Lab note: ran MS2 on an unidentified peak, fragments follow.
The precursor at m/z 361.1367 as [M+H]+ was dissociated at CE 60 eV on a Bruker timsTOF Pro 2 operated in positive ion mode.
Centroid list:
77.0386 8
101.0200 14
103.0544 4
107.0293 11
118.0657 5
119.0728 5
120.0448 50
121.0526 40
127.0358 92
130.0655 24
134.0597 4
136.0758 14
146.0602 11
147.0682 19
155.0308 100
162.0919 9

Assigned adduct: [M+H]+. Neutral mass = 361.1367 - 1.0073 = 360.1294 Da.
Mass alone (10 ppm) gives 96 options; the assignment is C19H18F2N2O3, error +2.4 ppm, RDBE 11.
Sub-formulas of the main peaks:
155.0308 C8H5F2O+, loss of C11H14N2O2
147.0682 C9H9NO+, loss of C10H10F2NO2
146.0602 C9H8NO+, loss of C10H11F2NO2
136.0758 C8H10NO+, loss of C11H9F2NO2
130.0655 C9H8N+, loss of C10H11F2NO3
127.0358 C7H5F2+, loss of C12H14N2O3
121.0526 C7H7NO+, loss of C12H12F2NO2
120.0448 C7H6NO+, loss of C12H13F2NO2
107.0293 C7H4F+, loss of C12H15FN2O3
Substructure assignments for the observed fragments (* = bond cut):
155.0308 *C(=O)c1cc(F)c(C)cc1F
147.0682 *CCN(*)c1ccccc1OC
136.0758 *CN(*)c1ccccc1OC
127.0358 *c1cc(F)c(C)cc1F
The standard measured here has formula C19H18F2N2O3 and structure c1cccc(N2CCC(NC(=O)c3cc(F)c(C)cc3F)C2=O)c1OC.
